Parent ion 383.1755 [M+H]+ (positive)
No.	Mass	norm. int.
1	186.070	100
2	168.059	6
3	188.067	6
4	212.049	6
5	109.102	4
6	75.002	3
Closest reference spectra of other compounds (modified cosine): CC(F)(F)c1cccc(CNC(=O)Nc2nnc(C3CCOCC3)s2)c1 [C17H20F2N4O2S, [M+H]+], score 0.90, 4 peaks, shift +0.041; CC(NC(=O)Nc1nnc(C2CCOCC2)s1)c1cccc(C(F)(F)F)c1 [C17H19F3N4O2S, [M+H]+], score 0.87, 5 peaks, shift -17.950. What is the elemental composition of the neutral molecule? C17H26N4O4S. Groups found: carboxylic acid; urea. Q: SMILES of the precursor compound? CC(NC(=O)Nc1nnc(C2CCOCC2)s1)C1CC(C(=O)O)C1(C)C. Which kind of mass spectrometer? Bruker timsTOF Pro 2. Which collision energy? 40 eV. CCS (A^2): 196.8.
